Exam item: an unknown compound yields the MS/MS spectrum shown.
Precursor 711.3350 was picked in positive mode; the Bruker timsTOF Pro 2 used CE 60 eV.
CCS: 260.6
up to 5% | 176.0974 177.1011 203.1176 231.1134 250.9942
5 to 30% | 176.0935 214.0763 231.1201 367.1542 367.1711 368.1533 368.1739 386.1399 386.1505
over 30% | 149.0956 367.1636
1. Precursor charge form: [2M+Na]+
2. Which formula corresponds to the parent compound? C19H24N2O4
3. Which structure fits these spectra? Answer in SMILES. COc1c(C)cc(CN(C)C(=O)C(C)NC(=O)c2ccoc2)cc1C
4. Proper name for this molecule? 2-[(furan-3-yl)formamido]-N-[(4-methoxy-3,5-dimethylphenyl)methyl]-N-methylpropanamide
